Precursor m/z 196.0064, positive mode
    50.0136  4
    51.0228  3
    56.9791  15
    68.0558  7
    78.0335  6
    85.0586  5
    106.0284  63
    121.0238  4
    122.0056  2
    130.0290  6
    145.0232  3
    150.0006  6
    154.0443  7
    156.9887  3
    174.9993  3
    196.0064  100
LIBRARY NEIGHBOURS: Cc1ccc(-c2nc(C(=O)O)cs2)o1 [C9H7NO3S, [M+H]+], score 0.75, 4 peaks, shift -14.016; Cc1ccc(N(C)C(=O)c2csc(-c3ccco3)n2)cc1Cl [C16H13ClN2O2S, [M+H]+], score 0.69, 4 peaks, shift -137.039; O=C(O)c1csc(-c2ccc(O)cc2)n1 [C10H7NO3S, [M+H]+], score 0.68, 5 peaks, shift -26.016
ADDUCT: [M+H]+
FORMULA: C8H5NO3S
NEUTRAL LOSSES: CH2O2 (formic acid (or H2O + CO)) to 150.0006
GROUPS: carboxylic acid; furan; thiazole
SMILES: O=C(O)c1csc(-c2ccco2)n1
INSTRUMENT: Orbitrap ID-X
COLLISION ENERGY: NCE 20/45/60 merged
